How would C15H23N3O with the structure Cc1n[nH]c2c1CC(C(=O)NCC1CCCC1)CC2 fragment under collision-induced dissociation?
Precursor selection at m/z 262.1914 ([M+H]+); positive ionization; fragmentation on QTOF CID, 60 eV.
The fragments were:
65.0386=4 <C5H5+>;67.0541=8 <C5H7+>;68.0495=4 <C4H6N+>;77.0387=43;80.0496=15 <C5H6N+>;91.0541=16;92.0497=12 <C6H6N+>;93.0577=31 <C6H7N+>;94.0654=60 <C6H8N+>;95.0626=46 <C5H7N2+>;
105.0450=4 <C6H5N2+>;107.0611=7 <C6H7N2+>;108.0810=21 <C7H10N+>;109.0763=6 <C6H9N2+>;117.0573=7 <C8H7N+>;118.0653=11 <C8H8N+>;119.0609=19 <C7H7N2+>;120.0682=22 <C7H8N2+>;133.0759=10 <C8H9N2+>;135.0922=100 <C8H11N2+>
Collision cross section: 171.8
